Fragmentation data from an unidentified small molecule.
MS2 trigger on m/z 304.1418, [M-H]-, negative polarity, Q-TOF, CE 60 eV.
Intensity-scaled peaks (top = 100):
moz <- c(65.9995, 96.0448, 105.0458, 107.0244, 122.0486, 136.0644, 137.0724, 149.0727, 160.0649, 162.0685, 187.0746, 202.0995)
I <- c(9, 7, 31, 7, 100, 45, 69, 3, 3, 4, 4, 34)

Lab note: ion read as [M-H]-, so M = 304.1418 + 1.0073 = 305.1491 Da.
At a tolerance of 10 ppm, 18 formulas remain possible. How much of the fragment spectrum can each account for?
C14H19N5O3 +0.9 ppm, 100%
C11H20FN5O4 -2.8 ppm, 99%
C9H20ClN9O +3.7 ppm, 99%
C12H24N3O4P -4.5 ppm, 99%
C12H16FN9 -7.2 ppm, 96%
Most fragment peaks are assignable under C14H19N5O3, so it is kept (+0.9 ppm, RDBE 8).
Fragments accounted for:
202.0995 C11H12N3O-, loss of C3H6N2O2
162.0685 C8H8N3O-, loss of C6H10N2O2
137.0724 C7H9N2O-, loss of C7H9N3O2
107.0244 C5H3N2O-, loss of C9H15N3O2
105.0458 C6H5N2-, loss of C8H13N3O3
96.0448 C5H6NO-, loss of C9H12N4O2
65.9995 C3NO-, loss of C11H18N4O2
Candidate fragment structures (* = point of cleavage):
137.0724 *Cc1nc(O)cc(CC)n1
105.0458 *c1cc(CC)nc(*)n1
96.0448 *CN1CC(O)CC1*
Everything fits 6-ethyl-2-{[(2R,4R)-4-hydroxy-2-(3-methyl-1,2,4-oxadiazol-5-yl)pyrrolidin-1-yl]methyl}pyrimidin-4-ol, C14H19N5O3, SMILES CCc1cc(O)nc(CN2CC(O)CC2c2nc(C)no2)n1.
